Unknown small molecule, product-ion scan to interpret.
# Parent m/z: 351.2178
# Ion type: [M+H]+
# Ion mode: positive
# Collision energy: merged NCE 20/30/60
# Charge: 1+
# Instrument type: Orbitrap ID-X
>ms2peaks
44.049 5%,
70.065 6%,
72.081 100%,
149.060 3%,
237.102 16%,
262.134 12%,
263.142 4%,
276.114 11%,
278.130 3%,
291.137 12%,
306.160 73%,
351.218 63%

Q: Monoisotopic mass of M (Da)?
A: 350.2107
Q: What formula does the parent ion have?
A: C21H27N4O+
Q: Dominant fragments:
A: 306.160 C19H20N3O+; 291.137 C18H17N3O+; 276.114 C17H14N3O+; 262.134 C17H16N3+; 237.102 C15H13N2O+; 72.081 C4H10N+; 70.065 C4H8N+; 44.049 C2H6N+
Q: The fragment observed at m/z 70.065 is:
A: C4H8N+
Q: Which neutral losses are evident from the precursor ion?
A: C2H7N (dimethylamine or ethylamine) to 306.160
Q: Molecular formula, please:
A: C21H26N4O
Q: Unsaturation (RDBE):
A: 11
Q: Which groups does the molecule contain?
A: methoxy; tertiary amine; aniline nitrogen; benzene ring; pyrimidine
Q: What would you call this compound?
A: N-[2-(DIMETHYLAMINO)ETHYL]-N-ETHYL-2-(4-METHOXYPHENYL)QUINAZOLIN-4-AMINE
Q: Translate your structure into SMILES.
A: CCN(CCN(C)C)c1nc(-c2ccc(OC)cc2)nc2ccccc12
